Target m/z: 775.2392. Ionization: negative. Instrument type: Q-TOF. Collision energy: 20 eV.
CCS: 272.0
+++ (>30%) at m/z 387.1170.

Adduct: [2M-H]-
Formula: C20H18F2N2O4
